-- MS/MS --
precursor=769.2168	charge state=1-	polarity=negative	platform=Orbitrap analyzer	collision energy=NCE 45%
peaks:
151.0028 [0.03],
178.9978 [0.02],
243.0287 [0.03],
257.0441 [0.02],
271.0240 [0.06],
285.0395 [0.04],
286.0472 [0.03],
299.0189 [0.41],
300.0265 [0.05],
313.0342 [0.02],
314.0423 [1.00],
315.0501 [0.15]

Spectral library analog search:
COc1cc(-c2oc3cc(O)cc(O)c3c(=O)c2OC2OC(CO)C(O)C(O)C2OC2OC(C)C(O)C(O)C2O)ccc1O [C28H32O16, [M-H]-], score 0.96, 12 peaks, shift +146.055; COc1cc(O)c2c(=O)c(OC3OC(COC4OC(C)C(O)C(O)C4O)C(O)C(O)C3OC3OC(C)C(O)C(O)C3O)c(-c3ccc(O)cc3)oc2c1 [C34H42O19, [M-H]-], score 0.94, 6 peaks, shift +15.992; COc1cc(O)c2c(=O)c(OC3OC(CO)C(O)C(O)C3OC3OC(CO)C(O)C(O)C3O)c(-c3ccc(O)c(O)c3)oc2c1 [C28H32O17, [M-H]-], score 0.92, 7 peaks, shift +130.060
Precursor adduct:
[M-H]-
Deduce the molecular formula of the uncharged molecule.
C34H42O20
Which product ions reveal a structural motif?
151.0028 = flavonoid A-ring RDA ion (1,3A-)
Superclass/class:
Phenylpropanoids and polyketides > Flavonoids > Flavonoid glycosides
Natural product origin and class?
Shikimates and Phenylpropanoids > Flavonoids > Flavonols
Predicted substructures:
phenol, alcohol, methoxy, glycoside, benzene ring
Translate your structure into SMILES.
COc1cc(-c2oc3cc(O)cc(O)c3c(=O)c2OC2OC(COC3OC(C)C(O)C(O)C3O)C(O)C(O)C2OC2OC(C)C(O)C(O)C2O)ccc1O
Putative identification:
Typhaneoside
